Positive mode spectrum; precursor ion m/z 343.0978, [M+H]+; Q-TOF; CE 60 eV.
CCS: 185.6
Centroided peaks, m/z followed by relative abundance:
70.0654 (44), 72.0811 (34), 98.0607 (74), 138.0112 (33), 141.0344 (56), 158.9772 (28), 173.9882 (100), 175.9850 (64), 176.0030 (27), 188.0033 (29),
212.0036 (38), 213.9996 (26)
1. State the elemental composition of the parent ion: C16H21Cl2N2O2+
2. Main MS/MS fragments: 212.0036 C10H8Cl2N+, 173.9882 C7H6Cl2N+, 98.0607 C5H8NO+, 72.0811 C4H10N+, 70.0654 C4H8N+
3. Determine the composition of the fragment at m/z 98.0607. C5H8NO+
4. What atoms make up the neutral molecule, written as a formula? C16H20Cl2N2O2
5. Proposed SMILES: Cc1c(Cl)cc(NC(=O)C2CCC(=O)N(C(C)C)C2)cc1Cl
